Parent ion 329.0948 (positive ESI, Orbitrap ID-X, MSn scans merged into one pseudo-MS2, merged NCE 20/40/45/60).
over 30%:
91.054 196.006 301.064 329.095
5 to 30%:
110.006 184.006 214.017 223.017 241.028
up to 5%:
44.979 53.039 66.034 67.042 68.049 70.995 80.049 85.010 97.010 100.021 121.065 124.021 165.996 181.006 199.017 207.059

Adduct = [M+H]+
Formula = C17H16N2O3S
Smiles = CCOC(=O)c1sc2nc(Cc3ccccc3)[nH]c(=O)c2c1C
Name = ethyl 2-benzyl-5-methyl-4-oxo-3,4-dihydrothieno[2,3-d]pyrimidine-6-carboxylate
